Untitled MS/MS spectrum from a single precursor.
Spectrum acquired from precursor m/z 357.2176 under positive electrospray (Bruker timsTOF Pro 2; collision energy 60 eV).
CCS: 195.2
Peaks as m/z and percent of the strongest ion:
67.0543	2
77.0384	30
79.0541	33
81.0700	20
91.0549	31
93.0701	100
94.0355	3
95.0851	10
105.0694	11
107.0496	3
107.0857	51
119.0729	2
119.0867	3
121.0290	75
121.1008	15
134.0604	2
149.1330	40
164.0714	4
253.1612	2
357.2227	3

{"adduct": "[M+H]+", "neutral_mass": "356.2100", "precursor_ion": "C21H29N2O3+", "fragments": "121.0290 C7H5O2+; 107.0857 C8H11+; 93.0701 C7H9+", "diagnostic_ions": "77.0384 = phenyl", "formula": "C21H28N2O3", "rdbe": "9", "groups": "amide, benzene ring", "smiles": "CN(CC12CC3CC(CC(C3)C1)C2)C(=O)c1ccc(OCC(N)=O)cc1"}
